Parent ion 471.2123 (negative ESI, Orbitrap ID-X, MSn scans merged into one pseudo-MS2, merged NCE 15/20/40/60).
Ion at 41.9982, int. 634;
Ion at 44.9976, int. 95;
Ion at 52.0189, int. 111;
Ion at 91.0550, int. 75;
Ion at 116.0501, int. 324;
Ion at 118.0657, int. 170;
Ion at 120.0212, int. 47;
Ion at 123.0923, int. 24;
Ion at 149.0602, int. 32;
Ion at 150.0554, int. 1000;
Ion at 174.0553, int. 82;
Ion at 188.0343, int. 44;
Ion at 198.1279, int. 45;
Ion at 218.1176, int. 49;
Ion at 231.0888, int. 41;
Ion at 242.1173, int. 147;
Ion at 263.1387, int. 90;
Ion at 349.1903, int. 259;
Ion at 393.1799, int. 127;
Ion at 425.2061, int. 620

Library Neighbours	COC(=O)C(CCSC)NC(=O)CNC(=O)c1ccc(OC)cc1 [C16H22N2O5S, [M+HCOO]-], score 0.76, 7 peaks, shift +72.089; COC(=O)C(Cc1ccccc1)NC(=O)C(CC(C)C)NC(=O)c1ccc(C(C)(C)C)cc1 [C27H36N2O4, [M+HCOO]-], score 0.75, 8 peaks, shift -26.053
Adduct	[M+HCOO]-
Candidate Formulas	C17H32F6N2OS (+0.3 ppm), C21H34ClF3O3 (-1.8 ppm), C14H31ClF4N6O2 (+1.8 ppm), C24H30N2O5 (-3.2 ppm), C20H40ClO3PS (+3.9 ppm); 55 CHNOPSFCl formulas within 5 ppm
Formula	C24H30N2O5
Fragments	425.2061 C24H29N2O5-, 349.1903 C22H25N2O2-, 150.0554 C8H8NO2-, 116.0501 C8H6N-, 41.9982 CNO-
Neutral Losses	CH2O2 (formic acid from the adduct) to 425.2061
Smiles	COC(=O)C(Cc1ccccc1)NC(=O)C(CC(C)C)NC(=O)c1ccc(OC)cc1
